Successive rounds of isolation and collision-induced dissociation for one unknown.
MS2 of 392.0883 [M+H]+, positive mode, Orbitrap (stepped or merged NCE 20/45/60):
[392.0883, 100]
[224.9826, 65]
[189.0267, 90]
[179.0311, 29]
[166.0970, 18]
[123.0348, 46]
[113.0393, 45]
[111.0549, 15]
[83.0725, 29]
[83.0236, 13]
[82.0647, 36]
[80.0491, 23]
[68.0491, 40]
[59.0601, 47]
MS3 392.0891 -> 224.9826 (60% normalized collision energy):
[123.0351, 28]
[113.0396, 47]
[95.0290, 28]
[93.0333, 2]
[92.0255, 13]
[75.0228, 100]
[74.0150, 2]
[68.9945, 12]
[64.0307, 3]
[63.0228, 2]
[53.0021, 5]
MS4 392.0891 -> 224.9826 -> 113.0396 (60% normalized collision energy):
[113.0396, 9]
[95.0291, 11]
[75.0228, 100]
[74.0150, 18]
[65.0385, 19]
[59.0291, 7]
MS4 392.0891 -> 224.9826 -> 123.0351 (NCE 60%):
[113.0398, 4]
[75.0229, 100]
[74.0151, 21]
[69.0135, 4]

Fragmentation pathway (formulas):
C15H17F3N3O4S+ -(C8H13N3O)-> C7H4F3O3S+
formula: C15H16F3N3O4S
smiles: Cc1noc(C2CCCN(S(=O)(=O)c3ccc(OC(F)(F)F)cc3)C2)n1
